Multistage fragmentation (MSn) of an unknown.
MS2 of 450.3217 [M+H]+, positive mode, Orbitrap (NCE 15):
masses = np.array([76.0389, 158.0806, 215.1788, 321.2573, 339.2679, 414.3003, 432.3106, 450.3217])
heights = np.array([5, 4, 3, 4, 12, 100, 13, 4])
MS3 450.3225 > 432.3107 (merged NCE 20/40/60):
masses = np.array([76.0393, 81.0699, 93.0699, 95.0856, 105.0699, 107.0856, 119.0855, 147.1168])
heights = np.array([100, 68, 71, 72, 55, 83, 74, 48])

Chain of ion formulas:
C26H44NO5+ -(H2O)-> C26H42NO4+
{"formula": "C26H43NO5", "class": "Bile acids, alcohols and derivatives", "np_class": "Terpenoids > Steroids > Cholane steroids", "name": "Glycodeoxycholic acid", "smiles": "CC(CCC(=O)NCC(=O)O)C1CCC2C3CCC4CC(O)CCC4(C)C3CC(O)C12C", "reported_from": "Streptomyces nigra, Caenorhabditis elegans"}
